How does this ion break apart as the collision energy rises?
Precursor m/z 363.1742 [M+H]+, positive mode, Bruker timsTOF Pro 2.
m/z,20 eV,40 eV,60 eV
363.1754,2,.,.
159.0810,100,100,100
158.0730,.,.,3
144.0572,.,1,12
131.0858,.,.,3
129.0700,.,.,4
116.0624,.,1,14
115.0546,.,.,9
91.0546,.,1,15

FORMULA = C19H26N2O3S
SMILES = c1c(C)c(C)cc2oc(CN3CCCN(S(=O)(=O)C4CC4)CC3)cc12
